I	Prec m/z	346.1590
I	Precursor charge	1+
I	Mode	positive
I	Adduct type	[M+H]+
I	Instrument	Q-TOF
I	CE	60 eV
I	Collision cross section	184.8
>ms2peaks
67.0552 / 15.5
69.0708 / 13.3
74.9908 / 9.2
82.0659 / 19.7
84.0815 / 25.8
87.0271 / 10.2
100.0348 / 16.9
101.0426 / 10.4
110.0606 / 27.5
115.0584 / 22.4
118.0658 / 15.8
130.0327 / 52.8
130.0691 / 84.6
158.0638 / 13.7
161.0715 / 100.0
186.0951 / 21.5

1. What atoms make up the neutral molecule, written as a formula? C18H23N3O2S
2. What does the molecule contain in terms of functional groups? amide; thioether; benzene ring; piperidine; pyrimidine
3. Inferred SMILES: CSC1CCN(C(=O)CCn2cnc3c(C)cccc3c2=O)CC1
4. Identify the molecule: 8-methyl-3-{3-[4-(methylsulfanyl)piperidin-1-yl]-3-oxopropyl}-3,4-dihydroquinazolin-4-one
